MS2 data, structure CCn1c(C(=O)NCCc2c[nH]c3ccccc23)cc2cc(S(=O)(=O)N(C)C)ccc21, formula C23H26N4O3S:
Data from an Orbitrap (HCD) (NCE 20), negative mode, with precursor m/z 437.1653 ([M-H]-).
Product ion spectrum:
'41.9981' '185' / '185.0713' '377' / '223.0540' '122' / '251.0853' '22' / '294.0912' '53' / '437.1649' '999'
